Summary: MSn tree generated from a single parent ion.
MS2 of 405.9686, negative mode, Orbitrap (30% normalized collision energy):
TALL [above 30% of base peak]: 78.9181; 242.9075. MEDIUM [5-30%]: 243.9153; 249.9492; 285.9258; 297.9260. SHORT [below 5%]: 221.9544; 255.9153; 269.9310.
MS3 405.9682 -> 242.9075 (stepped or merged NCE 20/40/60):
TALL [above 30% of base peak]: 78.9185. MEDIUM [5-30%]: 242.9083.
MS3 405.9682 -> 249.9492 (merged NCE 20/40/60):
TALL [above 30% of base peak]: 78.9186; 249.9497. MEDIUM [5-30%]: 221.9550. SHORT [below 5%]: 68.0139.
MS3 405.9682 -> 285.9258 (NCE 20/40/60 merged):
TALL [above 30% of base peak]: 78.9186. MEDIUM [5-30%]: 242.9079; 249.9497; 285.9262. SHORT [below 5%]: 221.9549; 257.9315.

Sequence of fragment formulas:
C14H14BrClNO6- -(C4H8O4)-> C10H6BrClNO2-
adduct: [M-H]-
formula: C14H15BrClNO6
class: Organooxygen compounds / Carbohydrates and carbohydrate conjugates
smiles: OCC1OC(Oc2c[nH]c3ccc(Br)c(Cl)c23)C(O)C(O)C1O
name: X-Gal
